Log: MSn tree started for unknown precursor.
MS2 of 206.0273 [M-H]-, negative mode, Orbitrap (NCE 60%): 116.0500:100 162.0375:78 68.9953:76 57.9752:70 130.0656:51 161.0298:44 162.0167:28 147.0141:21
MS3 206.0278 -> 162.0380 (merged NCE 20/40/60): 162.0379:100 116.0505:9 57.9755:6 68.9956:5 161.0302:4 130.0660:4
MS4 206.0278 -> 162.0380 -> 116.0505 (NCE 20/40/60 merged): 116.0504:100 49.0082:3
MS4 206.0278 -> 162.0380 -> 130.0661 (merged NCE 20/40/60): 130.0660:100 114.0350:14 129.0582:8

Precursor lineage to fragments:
C10H8NO2S- -(CO2)-> C9H8NS- -(CH2S)-> C8H6N-
C10H8NO2S- -(CO2)-> C9H8NS- -(S)-> C9H8N-
Question: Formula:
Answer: C10H9NO2S
Question: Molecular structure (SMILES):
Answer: Cc1ccc2c(C)c(C(=O)O)sc2n1
